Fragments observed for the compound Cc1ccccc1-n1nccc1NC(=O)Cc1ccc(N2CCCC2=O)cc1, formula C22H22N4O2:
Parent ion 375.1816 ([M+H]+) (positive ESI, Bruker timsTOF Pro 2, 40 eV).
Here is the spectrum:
1) (174.1011 : 100)
2) (157.0762 : 3)
3) (147.0920 : 13)
4) (133.0761 : 8)
5) (132.0685 : 5)
6) (130.0656 : 3)
7) (120.0811 : 5)
